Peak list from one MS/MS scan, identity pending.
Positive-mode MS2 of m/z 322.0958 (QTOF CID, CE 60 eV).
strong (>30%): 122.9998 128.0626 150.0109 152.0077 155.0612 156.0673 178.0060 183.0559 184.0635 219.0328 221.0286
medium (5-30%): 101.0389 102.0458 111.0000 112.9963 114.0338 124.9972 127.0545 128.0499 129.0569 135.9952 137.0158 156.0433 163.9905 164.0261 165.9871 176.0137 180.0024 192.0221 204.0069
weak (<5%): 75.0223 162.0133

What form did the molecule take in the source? [M+H]+. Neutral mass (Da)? 321.0880. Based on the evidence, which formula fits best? C15H16ClN3O3. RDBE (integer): 9. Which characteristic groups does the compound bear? carboxylic acid, amide, benzene ring, pyrazole, aryl chloride. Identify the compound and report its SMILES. CC(CNC(=O)c1cn(C)nc1-c1ccccc1Cl)C(=O)O. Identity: 3-{[3-(2-chlorophenyl)-1-methyl-1H-pyrazol-4-yl]formamido}-2-methylpropanoic acid.
